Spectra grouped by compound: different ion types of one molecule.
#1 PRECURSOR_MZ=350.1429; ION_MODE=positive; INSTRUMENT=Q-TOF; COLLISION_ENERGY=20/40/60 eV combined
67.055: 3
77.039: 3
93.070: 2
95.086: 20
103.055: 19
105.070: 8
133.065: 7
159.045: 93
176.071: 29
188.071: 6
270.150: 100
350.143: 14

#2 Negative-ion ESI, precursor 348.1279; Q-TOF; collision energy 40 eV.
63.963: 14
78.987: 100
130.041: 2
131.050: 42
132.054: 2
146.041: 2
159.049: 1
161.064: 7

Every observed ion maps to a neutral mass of 349.1356 from 350.1429 as [M+H]+; 349.1352 from 348.1279 as [M-H]-.
1. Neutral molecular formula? C18H23NO4S
2. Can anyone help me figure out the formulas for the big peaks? from the [M+H]+ precursor, 270.150 C17H20NO2+, 176.071 C10H10NO2+, 159.045 C10H7O2+, 103.055 C8H7+, 95.086 C7H11+
3. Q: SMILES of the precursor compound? O=S(C)(=O)C1(CNC(=O)c2cc3c(C)cccc3o2)CCCCC1
